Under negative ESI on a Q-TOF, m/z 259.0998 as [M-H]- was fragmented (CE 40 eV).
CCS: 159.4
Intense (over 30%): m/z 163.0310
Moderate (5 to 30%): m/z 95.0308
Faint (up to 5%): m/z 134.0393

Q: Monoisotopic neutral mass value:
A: 260.1073
Q: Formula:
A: C13H13FN4O
Q: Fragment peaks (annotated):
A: 95.0308 C6H4F-
Q: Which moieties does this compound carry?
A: amide, benzene ring, aryl fluoride
Q: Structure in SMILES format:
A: Cc1nnc(NC(=O)c2cccc(F)c2)n1C1CC1
